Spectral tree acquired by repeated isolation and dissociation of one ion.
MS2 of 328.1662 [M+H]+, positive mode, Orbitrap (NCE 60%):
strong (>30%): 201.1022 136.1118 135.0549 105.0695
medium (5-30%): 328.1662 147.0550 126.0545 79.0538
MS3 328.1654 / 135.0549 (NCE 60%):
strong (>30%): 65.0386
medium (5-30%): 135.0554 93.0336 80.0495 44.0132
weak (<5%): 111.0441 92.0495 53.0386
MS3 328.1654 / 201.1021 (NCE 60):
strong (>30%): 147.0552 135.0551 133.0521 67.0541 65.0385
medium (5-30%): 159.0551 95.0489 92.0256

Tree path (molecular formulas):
C18H22N3O3+, minus C11H15NO2 gives C7H7N2O+
C18H22N3O3+, minus C6H9NO2 gives C12H13N2O+
{"formula": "C18H21N3O3", "smiles": "CN1CC2(CC3CCC(C2)N3c2nc3ccccc3o2)OCC1=O"}
